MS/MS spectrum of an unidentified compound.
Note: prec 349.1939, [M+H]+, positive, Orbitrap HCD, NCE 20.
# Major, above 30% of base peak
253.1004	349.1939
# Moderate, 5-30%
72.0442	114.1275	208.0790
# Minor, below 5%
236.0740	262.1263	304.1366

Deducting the [M+H]+ adduct from the precursor gives 349.1939 - 1.0073 = 348.1866 Da.
Formula: C19H28N2O2S, -1.5 ppm, RDBE 7 (one of 20 candidates at 5 ppm).
Working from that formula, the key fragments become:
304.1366 C17H22NO2S+, loss of dimethylamine or ethylamine (C2H7N)
253.1004 C12H17N2O2S+, loss of C7H12
208.0790 C11H14NOS+, loss of C8H15NO
114.1275 C7H16N+, loss of C12H13NO2S
72.0442 C3H6NO+, loss of C16H23NOS
Fragment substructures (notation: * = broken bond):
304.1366 *C(=O)c1cc2c(s1)CCC(C(=O)NC1CCCCCC1)C2
253.1004 *NC(=O)C1CCc2sc(C(=O)N(C)C)cc2C1
208.0790 *C1CCc2sc(C(=O)N(C)C)cc2C1
114.1275 *NC1CCCCCC1
Compound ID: N5-CYCLOHEPTYL-N2,N2-DIMETHYL-4,5,6,7-TETRAHYDRO-1-BENZOTHIOPHENE-2,5-DICARBOXAMIDE; molecular formula C19H28N2O2S; SMILES O=C(NC1CCCCCC1)C1CCc2sc(C(=O)N(C)C)cc2C1
